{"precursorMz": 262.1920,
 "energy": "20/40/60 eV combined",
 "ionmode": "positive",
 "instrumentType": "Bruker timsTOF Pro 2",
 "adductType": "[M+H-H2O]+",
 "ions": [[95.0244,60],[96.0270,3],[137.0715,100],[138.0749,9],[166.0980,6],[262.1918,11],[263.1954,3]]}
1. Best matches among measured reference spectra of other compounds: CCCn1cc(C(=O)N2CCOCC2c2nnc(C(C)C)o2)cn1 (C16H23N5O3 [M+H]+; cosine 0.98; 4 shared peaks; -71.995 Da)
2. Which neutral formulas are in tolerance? C8H25N9S (-0.3 ppm), C15H25N3O2 (+2.2 ppm), C13H30NO3P (-3.7 ppm), C8H22FN9O (+7.7 ppm), C12H29N3O2S (-9.9 ppm); 8 CHNOPSFCl formulas within 10 ppm
3. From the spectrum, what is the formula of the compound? C15H25N3O2
4. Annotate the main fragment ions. 166.0980 C8H12N3O+; 137.0715 C7H9N2O+; 95.0244 C4H3N2O+
5. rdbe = 5
6. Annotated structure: OC1(CNC(=O)c2cnn(CCC)c2)CCCC1(C)C
